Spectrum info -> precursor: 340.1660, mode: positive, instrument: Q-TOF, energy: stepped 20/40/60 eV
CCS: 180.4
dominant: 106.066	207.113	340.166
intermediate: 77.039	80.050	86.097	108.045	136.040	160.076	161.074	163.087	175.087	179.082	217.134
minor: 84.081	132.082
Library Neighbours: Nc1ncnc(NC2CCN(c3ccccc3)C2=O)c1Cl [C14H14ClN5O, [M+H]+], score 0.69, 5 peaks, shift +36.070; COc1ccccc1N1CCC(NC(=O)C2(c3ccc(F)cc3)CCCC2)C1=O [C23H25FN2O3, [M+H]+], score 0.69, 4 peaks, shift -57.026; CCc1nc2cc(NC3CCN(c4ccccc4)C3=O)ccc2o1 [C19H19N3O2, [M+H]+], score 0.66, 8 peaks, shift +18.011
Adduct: [M+H]+
Formula: C19H21N3O3
Rdbe: 11
Name: 2-{[ethyl(2-oxo-1-phenylpyrrolidin-3-yl)amino]methyl}pyridine-3-carboxylic acid
Smiles: c1(C(=O)O)cccnc1CN(CC)C1CCN(c2ccccc2)C1=O
